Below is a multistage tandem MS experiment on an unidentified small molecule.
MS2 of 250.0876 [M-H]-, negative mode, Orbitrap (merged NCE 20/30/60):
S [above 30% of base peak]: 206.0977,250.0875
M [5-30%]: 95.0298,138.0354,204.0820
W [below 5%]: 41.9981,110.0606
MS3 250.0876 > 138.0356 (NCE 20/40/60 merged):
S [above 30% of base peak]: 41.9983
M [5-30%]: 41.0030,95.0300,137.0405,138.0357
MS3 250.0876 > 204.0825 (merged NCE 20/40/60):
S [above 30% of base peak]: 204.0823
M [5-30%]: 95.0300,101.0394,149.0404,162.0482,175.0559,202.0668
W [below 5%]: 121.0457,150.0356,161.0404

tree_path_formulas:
C13H13FNO3- -(C6H8O2)-> C7H5FNO-
C13H13FNO3- -(CH2O2)-> C12H11FNO-
Candidate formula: C13H14FNO3
Connectivity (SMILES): O=C(O)C1CCN(C(=O)c2ccc(F)cc2)CC1
Which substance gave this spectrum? 1-(4-fluorobenzoyl)piperidine-4-carboxylic acid
